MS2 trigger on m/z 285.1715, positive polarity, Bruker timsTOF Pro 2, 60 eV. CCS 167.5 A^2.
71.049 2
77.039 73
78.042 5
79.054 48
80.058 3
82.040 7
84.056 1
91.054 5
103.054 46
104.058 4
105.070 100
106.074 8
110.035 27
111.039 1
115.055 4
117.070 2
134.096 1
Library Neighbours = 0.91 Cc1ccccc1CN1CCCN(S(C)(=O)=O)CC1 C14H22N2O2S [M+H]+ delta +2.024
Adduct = [M+H]+
Candidate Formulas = C16H20N4O (+1.8 ppm), C14H25N2O2P (-4.0 ppm), C15H24O5 (+6.5 ppm); 16 CHNOPSFCl formulas within 10 ppm
Formula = C16H20N4O
Diagnostic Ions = 91.054 = benzyl/tropylium, 77.039 = phenyl
Groups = urea; benzene ring; pyrazole
Smiles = CC(c1ccccc1)N(CC1CC1)C(=O)Nc1cn[nH]c1
